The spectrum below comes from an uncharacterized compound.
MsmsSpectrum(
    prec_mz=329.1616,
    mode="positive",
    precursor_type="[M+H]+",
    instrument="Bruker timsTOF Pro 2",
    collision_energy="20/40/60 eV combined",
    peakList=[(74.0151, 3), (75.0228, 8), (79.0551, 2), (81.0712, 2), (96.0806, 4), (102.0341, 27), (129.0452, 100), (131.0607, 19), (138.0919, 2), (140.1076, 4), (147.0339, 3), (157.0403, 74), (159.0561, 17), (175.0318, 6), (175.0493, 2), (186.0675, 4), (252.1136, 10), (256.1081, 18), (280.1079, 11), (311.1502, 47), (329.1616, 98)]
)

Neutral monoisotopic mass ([M+H]+): 329.1616 - 1.0073 = 328.1543 Da
10 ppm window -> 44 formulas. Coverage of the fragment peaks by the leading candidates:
C10H20N10OS +0.3 ppm, 78%
C17H20N4O3 +2.4 ppm, 94%
C15H17FN8 -5.2 ppm, 76%
C11H21N8O2P +5.5 ppm, 79%
C17H20F4N2 -5.9 ppm, 75%
Formula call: C17H20N4O3 | +2.4 ppm | RDBE 10
Peak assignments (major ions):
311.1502 C17H19N4O2+, loss of water (H2O)
280.1079 C16H14N3O2+, loss of CH7NO
256.1081 C14H14N3O2+, loss of C3H7NO
159.0561 C9H7N2O+, loss of C8H14N2O2
157.0403 C9H5N2O+, loss of C8H16N2O2
131.0607 C8H7N2+, loss of C9H14N2O3
129.0452 C8H5N2+, loss of C9H16N2O3
Substructure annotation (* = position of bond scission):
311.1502 *C1(CC(=O)NC)CCCN(C(=O)c2ccnc3ccncc23)C1
280.1079 *C(=O)CC1(*)CCCN(C(=O)c2ccnc3ccncc23)C1
256.1081 *C1(O)CCCN(C(=O)c2ccnc3ccncc23)C1
159.0561 *C(=O)c1ccnc2ccncc12
Solution: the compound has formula C17H20N4O3 and SMILES CNC(=O)CC1(O)CCCN(C(=O)c2ccnc3ccncc23)C1.
